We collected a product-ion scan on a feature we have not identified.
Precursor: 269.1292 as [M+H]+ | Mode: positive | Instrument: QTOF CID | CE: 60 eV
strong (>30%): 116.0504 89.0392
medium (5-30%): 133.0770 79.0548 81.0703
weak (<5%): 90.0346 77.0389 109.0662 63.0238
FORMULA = C16H16N2O2
GROUPS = imide; nitrile; benzene ring
SMILES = N#Cc1ccccc1CN1C(=O)CC2(CCCC2)C1=O
